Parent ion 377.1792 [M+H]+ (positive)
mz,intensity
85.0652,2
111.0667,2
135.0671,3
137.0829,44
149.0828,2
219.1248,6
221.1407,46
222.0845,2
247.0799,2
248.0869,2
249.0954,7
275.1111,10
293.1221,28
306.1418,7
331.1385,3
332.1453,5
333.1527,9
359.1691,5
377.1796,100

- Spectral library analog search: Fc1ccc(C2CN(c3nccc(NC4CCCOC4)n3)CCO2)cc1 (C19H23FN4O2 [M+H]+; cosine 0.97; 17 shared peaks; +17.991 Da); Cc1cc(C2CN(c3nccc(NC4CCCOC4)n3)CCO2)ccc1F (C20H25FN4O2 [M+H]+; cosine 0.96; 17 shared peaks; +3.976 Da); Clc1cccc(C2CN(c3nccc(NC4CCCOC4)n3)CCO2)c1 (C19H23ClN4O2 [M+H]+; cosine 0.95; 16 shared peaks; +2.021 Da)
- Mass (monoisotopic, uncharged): 376.1711
- Candidate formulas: C19H22F2N4O2 (+2.2 ppm), C19H30F2OS2 (+3.5 ppm), C12H27F2N4O5P (+8.5 ppm), C21H25FO5 (+8.8 ppm); 90 CHNOPSFCl formulas within 10 ppm
- Which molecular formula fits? C19H22F2N4O2
- SMILES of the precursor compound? Fc1ccc(C2CN(c3nccc(NC4CCCOC4)n3)CCO2)cc1F
- Which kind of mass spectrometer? Bruker timsTOF Pro 2
- Energy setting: 40 eV
- CCS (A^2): 194.2
